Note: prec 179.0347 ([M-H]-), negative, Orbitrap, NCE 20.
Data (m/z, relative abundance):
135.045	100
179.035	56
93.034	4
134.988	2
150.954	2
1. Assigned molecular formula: C9H8O4
2. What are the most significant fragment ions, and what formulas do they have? 135.045 C8H7O2-, 93.034 C6H5O-
3. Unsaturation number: 6
4. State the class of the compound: Carbonyl compounds
5. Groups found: carboxylic acid; ketone; phenol; benzene ring
6. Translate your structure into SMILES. CC(=O)c1ccc(O)c(C(=O)O)c1
7. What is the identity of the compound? 5-Acetylsalicylic acid
